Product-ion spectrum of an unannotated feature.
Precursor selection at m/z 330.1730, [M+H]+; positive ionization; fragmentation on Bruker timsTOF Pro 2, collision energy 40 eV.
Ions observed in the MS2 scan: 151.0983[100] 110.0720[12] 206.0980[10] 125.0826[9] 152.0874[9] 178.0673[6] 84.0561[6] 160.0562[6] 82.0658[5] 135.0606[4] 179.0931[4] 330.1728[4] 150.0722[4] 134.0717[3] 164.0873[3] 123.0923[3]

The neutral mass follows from [M+H]+ as 330.1730 - 1.0073 = 329.1657 Da.
My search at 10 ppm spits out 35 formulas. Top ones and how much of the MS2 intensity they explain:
C17H20FN5O +1.6 ppm, 97%
C14H21F2N5O2 -1.8 ppm, 94%
C20H19N5 +5.1 ppm, 73%
C12H23N7O2S +7.1 ppm, 84%
C14H24FN5OS -8.6 ppm, 94%
Formula C17H20FN5O matches the most product ion signal (+1.6 ppm, 10 rings plus double bonds).
Main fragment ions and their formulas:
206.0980 C12H13FNO+, loss of C5H8N4
178.0673 C10H9FNO+, loss of C7H12N4
160.0562 C10H7FN+, loss of C7H14N4O
152.0874 C9H11FN+, loss of C8H10N4O
151.0983 C7H11N4+, loss of C10H10FNO
135.0606 C9H8F+, loss of C8H13N5O
125.0826 C5H9N4+, loss of C12H12FNO
84.0561 C3H6N3+, loss of C14H15FN2O
82.0658 C5H8N+, loss of C12H13FN4O
Fragment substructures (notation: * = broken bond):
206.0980 *CC(*)C(=O)N1CCc2cc(F)ccc2C1
178.0673 *C(=O)N1CCc2cc(F)ccc2C1
152.0874 *N1CCc2cc(F)ccc2C1
151.0983 *C1Cn2c(C)nnc2CN1C
Spectrum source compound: c1(C)nnc2n1CC(C(=O)N1CCc3cc(F)ccc3C1)N(C)C2, C17H20FN5O.
